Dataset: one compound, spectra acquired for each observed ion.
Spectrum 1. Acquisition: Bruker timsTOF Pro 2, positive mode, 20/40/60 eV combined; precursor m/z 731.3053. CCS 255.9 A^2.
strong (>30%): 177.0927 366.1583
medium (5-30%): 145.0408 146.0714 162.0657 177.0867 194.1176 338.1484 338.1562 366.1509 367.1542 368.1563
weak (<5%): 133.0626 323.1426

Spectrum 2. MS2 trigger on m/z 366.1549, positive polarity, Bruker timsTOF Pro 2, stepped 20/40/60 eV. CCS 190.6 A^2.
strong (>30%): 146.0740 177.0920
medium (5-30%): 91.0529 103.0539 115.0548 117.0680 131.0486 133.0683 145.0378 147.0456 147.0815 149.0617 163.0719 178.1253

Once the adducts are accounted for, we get 365.1490 from 731.3053 as [2M+H]+; 365.1476 from 366.1549 as [M+H]+.
- Formula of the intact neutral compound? C19H19N5O3
- Base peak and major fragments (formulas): from the [M+H]+ precursor, 177.0920 C11H13O2+, 149.0617 C9H9O2+, 147.0815 C10H11O+, 131.0486 C9H7O+, 115.0548 C9H7+
- Canonical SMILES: C1c2cc(OC)c(OC)cc2CCN1C(=O)c1ccccc1-n1cnnn1
- What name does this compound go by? 6,7-dimethoxy-2-[2-(1H-1,2,3,4-tetrazol-1-yl)benzoyl]-1,2,3,4-tetrahydroisoquinoline
